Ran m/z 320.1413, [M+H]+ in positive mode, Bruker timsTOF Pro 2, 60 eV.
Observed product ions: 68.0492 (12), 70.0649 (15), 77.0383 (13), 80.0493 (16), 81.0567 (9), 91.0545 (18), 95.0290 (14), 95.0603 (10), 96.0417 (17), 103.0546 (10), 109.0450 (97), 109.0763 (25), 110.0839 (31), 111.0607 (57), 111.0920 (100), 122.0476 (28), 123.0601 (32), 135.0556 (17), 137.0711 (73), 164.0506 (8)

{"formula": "C16H18FN3O3", "smiles": "Cc1cc(C(NC(=O)c2c(C)nn(C)c2C)C(=O)O)ccc1F"}
